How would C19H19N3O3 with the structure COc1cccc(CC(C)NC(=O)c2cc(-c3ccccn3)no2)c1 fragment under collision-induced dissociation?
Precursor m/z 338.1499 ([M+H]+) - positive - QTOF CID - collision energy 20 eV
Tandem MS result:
intense (above 30% of base peak): 338.151 [C19H20N3O3+], 149.096 [C10H13O+], 121.065 [C8H9O+], 190.062 [C9H8N3O2+] | faint (below 5%): 216.076 [C11H10N3O2+]
CCS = 181.9
